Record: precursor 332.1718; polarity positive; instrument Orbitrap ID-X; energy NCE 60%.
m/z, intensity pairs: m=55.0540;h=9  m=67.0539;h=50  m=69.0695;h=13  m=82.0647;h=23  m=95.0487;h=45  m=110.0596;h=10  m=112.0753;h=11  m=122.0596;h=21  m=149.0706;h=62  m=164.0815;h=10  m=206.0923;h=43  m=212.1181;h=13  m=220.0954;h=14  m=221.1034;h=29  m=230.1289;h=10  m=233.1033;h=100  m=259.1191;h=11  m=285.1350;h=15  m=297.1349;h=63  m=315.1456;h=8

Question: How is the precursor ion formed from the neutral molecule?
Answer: [M+H]+
Question: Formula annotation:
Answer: C16H21N5O3
Question: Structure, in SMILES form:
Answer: Cc1cnc2c(c1N1CCC(C(N)=O)CC1)c(=O)n(C)c(=O)n2C
